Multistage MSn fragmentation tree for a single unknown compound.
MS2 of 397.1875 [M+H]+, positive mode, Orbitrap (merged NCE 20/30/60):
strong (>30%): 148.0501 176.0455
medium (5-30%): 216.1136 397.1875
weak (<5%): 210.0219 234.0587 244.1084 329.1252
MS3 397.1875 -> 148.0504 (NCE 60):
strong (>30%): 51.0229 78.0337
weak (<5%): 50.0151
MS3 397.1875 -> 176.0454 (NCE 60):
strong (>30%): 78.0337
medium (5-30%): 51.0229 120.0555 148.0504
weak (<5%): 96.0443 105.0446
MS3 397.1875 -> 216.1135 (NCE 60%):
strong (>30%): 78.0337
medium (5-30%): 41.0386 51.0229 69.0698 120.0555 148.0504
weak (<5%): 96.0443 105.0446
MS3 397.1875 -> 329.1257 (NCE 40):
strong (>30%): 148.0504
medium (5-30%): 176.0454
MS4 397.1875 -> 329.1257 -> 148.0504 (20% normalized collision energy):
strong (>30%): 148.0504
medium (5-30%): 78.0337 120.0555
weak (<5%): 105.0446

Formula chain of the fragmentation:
C21H25N4O4+ -(C14H19NO3)-> C7H6N3O+
C21H25N4O4+ -(C13H19NO2)-> C8H6N3O2+
C21H25N4O4+ -(C9H11NO3)-> C12H14N3O+
C21H25N4O4+ -(C5H8)-> C16H17N4O4+ -(C9H11NO3)-> C7H6N3O+
What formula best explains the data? C21H24N4O4. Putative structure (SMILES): COc1ccc(OC)c(NC(=O)Cn2c(=O)n(C3CCCC3)c3ncccc32)c1. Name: 2-{3-CYCLOPENTYL-2-OXO-1H,2H,3H-IMIDAZO[4,5-B]PYRIDIN-1-YL}-N-(2,5-DIMETHOXYPHENYL)ACETAMIDE.
